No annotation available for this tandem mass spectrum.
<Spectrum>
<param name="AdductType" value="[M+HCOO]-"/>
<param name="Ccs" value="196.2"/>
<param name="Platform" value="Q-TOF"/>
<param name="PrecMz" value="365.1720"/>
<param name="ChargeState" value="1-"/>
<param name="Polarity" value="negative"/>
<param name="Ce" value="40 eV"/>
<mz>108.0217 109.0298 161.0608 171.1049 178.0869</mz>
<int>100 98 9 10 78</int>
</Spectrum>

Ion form [M+HCOO]-; neutral M computed as 365.1720 - 44.9982 = 320.1738.
How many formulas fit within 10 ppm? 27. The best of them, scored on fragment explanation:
C17H24N2O4 +0.6 ppm, 100%
C18H20N6 -3.6 ppm, 100%
C13H20N8O2 +9.0 ppm, 100%
C17H25ClN4 -9.3 ppm, 100%
No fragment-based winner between C17H24N2O4 and C18H20N6; C17H24N2O4 is assigned (+0.6 ppm, RDBE 7).
Assign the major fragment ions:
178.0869 C10H12NO2-, loss of C8H13NO4
161.0608 C10H9O2-, loss of C8H16N2O4
109.0298 C6H5O2-, loss of C12H20N2O4
108.0217 C6H4O2-, loss of C12H21N2O4
Fragment-to-structure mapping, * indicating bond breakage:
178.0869 *NCCC1COc2ccccc2O1
161.0608 *CCC1COc2ccccc2O1
109.0298 *Oc1ccccc1O*
108.0217 *Oc1ccccc1O*
The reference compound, O1c2ccccc2OCC1CCNC(=O)NC1CC(OCC)C1, has the formula C17H24N2O4.
